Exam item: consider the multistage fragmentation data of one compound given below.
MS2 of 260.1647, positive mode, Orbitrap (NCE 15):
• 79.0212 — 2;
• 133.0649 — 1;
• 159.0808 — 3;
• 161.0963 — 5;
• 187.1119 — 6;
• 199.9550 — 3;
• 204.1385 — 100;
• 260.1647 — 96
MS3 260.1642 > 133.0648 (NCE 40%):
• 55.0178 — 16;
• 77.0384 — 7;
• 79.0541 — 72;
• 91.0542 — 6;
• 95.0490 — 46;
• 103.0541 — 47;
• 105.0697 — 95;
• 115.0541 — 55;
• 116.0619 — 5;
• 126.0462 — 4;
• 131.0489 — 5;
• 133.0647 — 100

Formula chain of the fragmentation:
C16H22NO2+ -(C7H13NO)-> C9H9O+
How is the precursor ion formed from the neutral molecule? [M+H]+. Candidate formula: C16H21NO2. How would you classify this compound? Indanes. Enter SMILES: CCC(=O)NCCC1CCc2ccc3c(c21)CCO3. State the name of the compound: Ramelteon.
